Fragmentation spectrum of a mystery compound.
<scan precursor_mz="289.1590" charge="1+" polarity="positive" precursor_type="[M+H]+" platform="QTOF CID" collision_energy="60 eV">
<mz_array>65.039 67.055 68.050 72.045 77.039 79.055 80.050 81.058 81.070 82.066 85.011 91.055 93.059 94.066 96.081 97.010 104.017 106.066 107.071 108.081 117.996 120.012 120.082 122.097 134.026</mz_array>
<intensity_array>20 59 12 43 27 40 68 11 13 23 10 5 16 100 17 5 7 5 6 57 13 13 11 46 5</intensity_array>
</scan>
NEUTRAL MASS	288.1508
PRECURSOR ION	C13H25N2O3S+
FORMULA	C13H24N2O3S
SMILES	CC(C)(C)NC(=O)CN1CCS(=O)(=O)CC1C1CC1
NAME	N-tert-butyl-2-(3-cyclopropyl-1,1-dioxo-1lambda6-thiomorpholin-4-yl)acetamide
